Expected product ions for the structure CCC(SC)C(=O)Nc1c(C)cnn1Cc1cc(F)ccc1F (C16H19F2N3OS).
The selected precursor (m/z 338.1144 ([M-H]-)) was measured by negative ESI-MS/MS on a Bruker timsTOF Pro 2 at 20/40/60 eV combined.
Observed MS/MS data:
strong: 202.0786 338.1151. medium: 158.0409 174.0724 186.0475 200.0633 222.0850 292.1282. weak: 122.0352 134.0409 201.0696 323.0915.
Ion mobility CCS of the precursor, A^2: 174.8
